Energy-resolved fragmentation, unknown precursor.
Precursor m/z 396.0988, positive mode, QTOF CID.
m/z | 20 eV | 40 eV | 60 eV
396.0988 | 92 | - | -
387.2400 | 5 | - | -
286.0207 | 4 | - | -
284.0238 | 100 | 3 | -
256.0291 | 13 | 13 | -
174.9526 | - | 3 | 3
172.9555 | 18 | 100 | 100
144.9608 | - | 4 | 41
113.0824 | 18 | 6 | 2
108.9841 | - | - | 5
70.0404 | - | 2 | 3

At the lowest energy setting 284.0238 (C13H12Cl2NO2+) is the base peak; at the highest, 172.9555 (C7H3Cl2O+) is.
Question: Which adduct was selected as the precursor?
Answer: [M+H]+
Question: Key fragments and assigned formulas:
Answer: 284.0238 C13H12Cl2NO2+; 256.0291 C12H12Cl2NO+; 172.9555 C7H3Cl2O+; 144.9608 C6H3Cl2+; 113.0824 C4H9N4+
Question: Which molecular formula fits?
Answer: C17H19Cl2N5O2
Question: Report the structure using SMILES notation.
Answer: CN(Cc1nnc[nH]1)C(=O)C1CCCN(C(=O)c2ccc(Cl)c(Cl)c2)C1
